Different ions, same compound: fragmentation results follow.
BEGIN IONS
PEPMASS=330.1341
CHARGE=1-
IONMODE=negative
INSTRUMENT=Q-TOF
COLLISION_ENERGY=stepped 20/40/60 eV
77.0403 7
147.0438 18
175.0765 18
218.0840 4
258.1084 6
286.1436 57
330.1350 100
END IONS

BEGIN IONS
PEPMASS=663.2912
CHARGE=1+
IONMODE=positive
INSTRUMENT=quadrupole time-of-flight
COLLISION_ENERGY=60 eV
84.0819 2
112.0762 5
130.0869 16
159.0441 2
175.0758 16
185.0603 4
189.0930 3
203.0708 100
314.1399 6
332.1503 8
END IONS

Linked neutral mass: 331.1414 from 330.1341 as [M-H]-, 331.1420 from 663.2912 as [2M+H]+
formula	C18H21NO5
fragments	from the [M-H]- precursor, 286.1436 C17H20NO3-; 218.0840 C12H12NO3-; 175.0765 C11H11O2-; 147.0438 C9H7O2-; 77.0403 C6H5-
name	1-[2-(2,3-dihydro-1,4-benzodioxin-6-yl)cyclopropanecarbonyl]piperidine-3-carboxylic acid
smiles	O=C(O)C1CCCN(C(=O)C2CC2c2ccc3c(c2)OCCO3)C1
